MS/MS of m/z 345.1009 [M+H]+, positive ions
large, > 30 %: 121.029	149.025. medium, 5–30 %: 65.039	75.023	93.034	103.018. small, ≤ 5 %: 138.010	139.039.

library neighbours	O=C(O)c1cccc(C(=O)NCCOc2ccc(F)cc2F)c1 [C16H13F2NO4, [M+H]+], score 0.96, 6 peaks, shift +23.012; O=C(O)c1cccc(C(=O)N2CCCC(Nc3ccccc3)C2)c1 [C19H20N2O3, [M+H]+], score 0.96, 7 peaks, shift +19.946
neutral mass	344.0928
formula	C18H17ClN2O3
fragments	149.025 C8H5O3+, 121.029 C7H5O2+, 93.034 C6H5O+
smiles	O=C(O)c1cccc(C(=O)N2CCN(c3cccc(Cl)c3)CC2)c1
instrument	Bruker timsTOF Pro 2
collision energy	60 eV
ccs	187.8
